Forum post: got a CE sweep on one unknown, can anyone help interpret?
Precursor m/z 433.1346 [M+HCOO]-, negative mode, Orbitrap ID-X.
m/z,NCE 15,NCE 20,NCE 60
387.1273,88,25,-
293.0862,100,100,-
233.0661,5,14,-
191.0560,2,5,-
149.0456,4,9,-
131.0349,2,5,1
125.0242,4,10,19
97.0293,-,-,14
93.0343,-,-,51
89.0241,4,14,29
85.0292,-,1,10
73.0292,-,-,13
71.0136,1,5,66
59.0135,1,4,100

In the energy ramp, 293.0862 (C11H17O9-) starts as the base peak and 59.0135 (C2H3O2-) ends as it.
Q: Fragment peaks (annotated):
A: 387.1273 C17H23O10-, 293.0862 C11H17O9-, 233.0661 C9H13O7-, 125.0242 C6H5O3-, 97.0293 C5H5O2-, 93.0343 C6H5O-, 89.0241 C3H5O3-, 85.0292 C4H5O2-
Q: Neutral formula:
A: C17H24O10
Q: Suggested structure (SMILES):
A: OCC1(O)COC(OCC2OC(Oc3ccccc3)C(O)C(O)C2O)C1O
